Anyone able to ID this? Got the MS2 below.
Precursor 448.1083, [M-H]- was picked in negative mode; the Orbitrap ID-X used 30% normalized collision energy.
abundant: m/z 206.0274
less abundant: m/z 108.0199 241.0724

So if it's [M-H]-, the molecule itself is 448.1083 + 1.0073 = 449.1156 Da.
formula_candidates=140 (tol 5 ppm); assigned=C22H19N5O4S; error=-0.4 ppm; rdbe=16
Which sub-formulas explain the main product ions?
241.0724 C12H9N4O2-, loss of C10H9NO2S
206.0274 C10H8NO2S-, loss of C12H10N4O2
108.0199 C4H2N3O-, loss of C18H16N2O3S
Substructures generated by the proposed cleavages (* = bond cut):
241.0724 *C(=O)NC(C(=O)Nc1cn[nH]c1)c1ccccc1
206.0274 *c1sc(NC(=O)c2ccco2)cc1C
108.0199 *C(=O)Nc1cn[nH]c1
All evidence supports C22H19N5O4S with the connectivity Cc1cc(NC(=O)c2ccco2)sc1C(=O)NC(C(=O)Nc1cn[nH]c1)c1ccccc1.
